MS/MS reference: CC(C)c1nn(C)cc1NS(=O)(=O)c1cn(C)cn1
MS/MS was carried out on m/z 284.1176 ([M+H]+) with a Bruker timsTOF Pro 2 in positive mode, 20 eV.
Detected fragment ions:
83.0608(11) [C4H7N2+]
97.0764(2)
138.1032(100) [C7H12N3+]
220.1560(31)
284.1178(12) [C11H18N5O2S+]
CCS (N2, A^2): 165.7
